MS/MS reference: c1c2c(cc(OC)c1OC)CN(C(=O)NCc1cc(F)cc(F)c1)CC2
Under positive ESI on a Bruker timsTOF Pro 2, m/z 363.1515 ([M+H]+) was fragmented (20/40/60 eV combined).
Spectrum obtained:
    [105.0702, 12] <C8H9+>
    [127.0358, 11] <C7H5F2+>
    [134.0727, 12] <C9H10O+>
    [135.0444, 10] <C8H7O2+>
    [147.0695, 12]
    [150.0681, 34]
    [162.0918, 12] <C10H12NO+>
    [165.0918, 100]
    [177.0901, 12] <C11H13O2+>
    [194.1183, 95]
    [220.0972, 22] <C12H14NO3+>
    [363.1522, 51] <C19H21F2N2O3+>
CCS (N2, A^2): 190.5
